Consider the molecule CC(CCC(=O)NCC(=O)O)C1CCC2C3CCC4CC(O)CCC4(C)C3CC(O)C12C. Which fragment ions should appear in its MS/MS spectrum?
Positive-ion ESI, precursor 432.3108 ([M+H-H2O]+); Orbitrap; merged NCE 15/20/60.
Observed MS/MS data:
55.0541/2 C4H7+|57.0333/2 C3H5O+|69.0333/10 C4H5O+|83.0490/4 C5H7O+|85.0282/3 C4H5O2+|91.0541/7 C7H7+|105.0697/3 C8H9+|107.0853/34 C8H11+|109.0646/2 C7H9O+|119.0854/100 C9H11+|129.0546/3 C6H9O3+|133.0649/2|135.0804/27 C9H11O+|147.0653/4|281.1395/6|414.3015/3 C26H40NO3+
